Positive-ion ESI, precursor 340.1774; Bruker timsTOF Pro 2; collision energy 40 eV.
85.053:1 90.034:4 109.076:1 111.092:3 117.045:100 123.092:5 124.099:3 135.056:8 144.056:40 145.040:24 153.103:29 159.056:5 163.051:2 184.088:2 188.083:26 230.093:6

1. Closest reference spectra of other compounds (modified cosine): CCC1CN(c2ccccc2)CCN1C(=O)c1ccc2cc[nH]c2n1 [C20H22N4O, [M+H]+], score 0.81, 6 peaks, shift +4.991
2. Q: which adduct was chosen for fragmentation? [M+H]+
3. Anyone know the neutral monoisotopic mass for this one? 339.1695
4. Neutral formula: C18H21N5O2
5. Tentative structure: Cc1nc(C(=O)N2CCOCC2c2c(C)nn(C)c2C)ccc1C#N
